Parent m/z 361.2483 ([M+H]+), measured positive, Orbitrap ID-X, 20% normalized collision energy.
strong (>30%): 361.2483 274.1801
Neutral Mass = 360.2413
Candidate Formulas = C21H32N2O3 (-0.7 ppm), C16H33ClN6O (+1.6 ppm), C16H32F4N2O2 (+2.9 ppm), C14H29FN8O2 (+3.5 ppm), C21H35ClF2 (+4.1 ppm); 10 CHNOPSFCl formulas within 5 ppm
Formula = C21H32N2O3
Precursor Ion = C21H33N2O3+
Fragments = 274.1801 C17H24NO2+
Neutral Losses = C4H9NO (morpholine) to 274.1801
Class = N-acylpiperidines
Smiles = N1(C(=O)COc2cc(C)cc(C)c2)CCCCC1CCN1CCOCC1
